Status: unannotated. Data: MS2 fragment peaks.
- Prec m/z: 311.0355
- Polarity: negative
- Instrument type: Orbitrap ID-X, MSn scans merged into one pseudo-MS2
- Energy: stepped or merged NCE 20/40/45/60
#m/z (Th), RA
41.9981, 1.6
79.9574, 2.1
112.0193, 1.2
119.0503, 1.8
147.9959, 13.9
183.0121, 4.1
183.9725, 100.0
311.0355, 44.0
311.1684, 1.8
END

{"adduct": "[M-H]-", "formula": "C14H14Cl2N2O2", "smiles": "c1c(C(=O)NC2(C)CCOC2)[nH]c2ccc(Cl)c(Cl)c12"}
